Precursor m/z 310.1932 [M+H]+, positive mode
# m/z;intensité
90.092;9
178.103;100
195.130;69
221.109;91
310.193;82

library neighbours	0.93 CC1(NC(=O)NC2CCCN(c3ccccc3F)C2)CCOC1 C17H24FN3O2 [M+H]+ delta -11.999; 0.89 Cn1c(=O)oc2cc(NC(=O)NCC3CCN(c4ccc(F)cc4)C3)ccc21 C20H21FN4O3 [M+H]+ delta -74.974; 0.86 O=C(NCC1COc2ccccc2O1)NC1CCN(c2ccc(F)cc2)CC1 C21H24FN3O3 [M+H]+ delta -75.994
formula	C16H24FN3O2
smiles	CCC(CO)NC(=O)NC1CCCN(c2cccc(F)c2)C1
instrument	Bruker timsTOF Pro 2
collision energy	20 eV
ccs	173.3
